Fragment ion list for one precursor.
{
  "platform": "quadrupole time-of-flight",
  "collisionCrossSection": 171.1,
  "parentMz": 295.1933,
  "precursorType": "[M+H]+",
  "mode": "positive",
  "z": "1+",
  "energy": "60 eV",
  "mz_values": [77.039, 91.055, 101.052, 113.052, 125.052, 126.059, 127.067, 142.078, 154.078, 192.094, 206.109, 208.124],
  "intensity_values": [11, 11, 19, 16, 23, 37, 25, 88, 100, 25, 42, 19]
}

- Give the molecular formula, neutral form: C15H23FN4O
- Compound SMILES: Cc1nc(C)c(F)c(N2CC(CN)C3(CCOCC3)C2)n1
